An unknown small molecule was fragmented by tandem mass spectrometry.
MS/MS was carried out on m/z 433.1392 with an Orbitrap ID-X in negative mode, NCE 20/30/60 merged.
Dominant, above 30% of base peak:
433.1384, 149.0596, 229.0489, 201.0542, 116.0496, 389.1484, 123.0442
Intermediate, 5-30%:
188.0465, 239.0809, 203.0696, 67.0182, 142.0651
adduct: [M-H]-
formula: C24H22N2O6
smiles: C(=O)(O)C(Cc1c[nH]c2ccccc12)NC(=O)Cc1c(C)c2c(O)cc(C)cc2oc1=O
name: (2S)-2-[2-(5-hydroxy-4,7-dimethyl-2-oxo-2H-chromen-3-yl)acetamido]-3-(1H-indol-3-yl)propanoic acid
